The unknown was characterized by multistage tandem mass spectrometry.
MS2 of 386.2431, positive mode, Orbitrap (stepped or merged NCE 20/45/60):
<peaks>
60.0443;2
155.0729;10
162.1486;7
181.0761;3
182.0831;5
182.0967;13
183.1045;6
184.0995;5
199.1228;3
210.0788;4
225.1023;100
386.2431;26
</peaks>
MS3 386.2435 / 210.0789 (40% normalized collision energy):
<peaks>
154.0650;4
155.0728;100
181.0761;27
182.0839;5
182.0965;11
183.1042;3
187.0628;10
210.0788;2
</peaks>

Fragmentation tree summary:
C22H32N3O3+, minus C9H22NO2 gives C13H10N2O+
Q: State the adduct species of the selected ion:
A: [M+H]+
Q: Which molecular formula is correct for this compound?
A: C22H31N3O3
Q: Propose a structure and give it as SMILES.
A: CC(NC(=O)NC(CO)CC(O)C(C)(C)C)c1ccc(-c2ccncc2)cc1
